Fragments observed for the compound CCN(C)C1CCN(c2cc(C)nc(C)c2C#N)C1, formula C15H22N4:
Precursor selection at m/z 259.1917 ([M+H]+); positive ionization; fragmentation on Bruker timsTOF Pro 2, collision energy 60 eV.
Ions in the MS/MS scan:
77.0388 100
104.0497 88 C7H6N+
131.0606 76 C8H7N2+
160.0871 15 C9H10N3+
171.0820 10
172.0866 13 C10H10N3+
184.0871 21 C11H10N3+
185.0941 11 C11H11N3+
Ion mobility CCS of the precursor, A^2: 162.6
